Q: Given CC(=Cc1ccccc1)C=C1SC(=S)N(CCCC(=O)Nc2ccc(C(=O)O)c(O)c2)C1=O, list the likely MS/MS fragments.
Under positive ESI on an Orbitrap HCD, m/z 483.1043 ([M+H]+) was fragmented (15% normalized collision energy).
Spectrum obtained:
DOMINANT (30-100%): 405.145 330.062 | INTERMEDIATE (5-30%): 169.065 136.039 128.016 | MINOR (0-5%): 302.067 222.076
